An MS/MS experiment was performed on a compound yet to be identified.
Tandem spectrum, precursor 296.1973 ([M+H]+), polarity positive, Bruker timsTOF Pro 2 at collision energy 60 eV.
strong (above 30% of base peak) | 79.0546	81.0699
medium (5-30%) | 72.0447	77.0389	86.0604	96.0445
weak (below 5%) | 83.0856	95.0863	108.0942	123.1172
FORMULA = C15H25N3O3
SMILES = C1CCCCC1C(C)(CO)NC(=O)Nc1c(C)noc1C
